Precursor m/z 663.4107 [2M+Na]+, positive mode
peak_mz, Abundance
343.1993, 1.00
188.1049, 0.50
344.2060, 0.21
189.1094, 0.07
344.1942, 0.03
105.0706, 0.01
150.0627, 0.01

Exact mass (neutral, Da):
320.2100
Formula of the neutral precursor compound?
C18H28N2O3
Assigned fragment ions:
343.1993 C18H28N2NaO3+, 188.1049 C10H15NNaO+
Substructures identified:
alcohol; urea; benzene ring
Which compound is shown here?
3-(2,6-dimethyloxan-4-yl)-1-(2-hydroxyethyl)-1-[(4-methylphenyl)methyl]urea
Putative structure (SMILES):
Cc1ccc(CN(CCO)C(=O)NC2CC(C)OC(C)C2)cc1
Which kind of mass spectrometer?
Bruker timsTOF Pro 2
CE:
60 eV
Collision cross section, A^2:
264.0
